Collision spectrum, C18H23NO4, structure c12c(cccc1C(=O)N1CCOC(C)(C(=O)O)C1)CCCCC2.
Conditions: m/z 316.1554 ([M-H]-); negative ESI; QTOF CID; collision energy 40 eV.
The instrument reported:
144.0664 32 C6H10NO3-
145.1027 999 C11H13-
188.1068 50 C12H14NO-
189.0929 571 C12H13O2-
214.1248 104 C14H16NO-
217.1258 31 C14H17O2-
277.1068 29
316.1558 108 C18H22NO4-
